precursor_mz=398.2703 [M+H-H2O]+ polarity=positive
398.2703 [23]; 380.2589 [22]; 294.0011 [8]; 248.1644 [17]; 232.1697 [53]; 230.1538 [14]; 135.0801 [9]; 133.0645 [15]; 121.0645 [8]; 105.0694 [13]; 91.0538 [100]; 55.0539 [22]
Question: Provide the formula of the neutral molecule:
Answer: C25H37NO4
Question: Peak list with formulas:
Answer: 380.2589 C25H34NO2+; 248.1644 C15H22NO2+; 232.1697 C15H22NO+; 230.1538 C15H20NO+; 133.0645 C9H9O+; 105.0694 C8H9+; 91.0538 C7H7+; 55.0539 C4H7+
Question: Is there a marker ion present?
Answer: 91.0538 = benzyl/tropylium
Question: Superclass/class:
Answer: Benzenoids > Benzene and substituted derivatives > Benzyl alcohols
Question: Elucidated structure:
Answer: c1cc(C(O)CNCCCCCCOCCCCc2ccccc2)cc(CO)c1O
Question: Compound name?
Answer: salmeterol
Question: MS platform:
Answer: Orbitrap ID-X
Question: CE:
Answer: NCE 20/30/60 merged
